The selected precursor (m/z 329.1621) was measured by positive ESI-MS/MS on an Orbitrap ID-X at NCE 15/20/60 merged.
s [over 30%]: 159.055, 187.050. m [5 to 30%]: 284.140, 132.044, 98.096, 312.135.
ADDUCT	[M+H]+
NEUTRAL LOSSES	H3N (ammonia) to 312.135, CH3NO (formamide (or NH3 + CO)) to 284.140
FORMULA	C17H20N4O3
SMILES	NC(=O)C1(NC(=O)Cn2ncc3ccccc3c2=O)CCCCC1
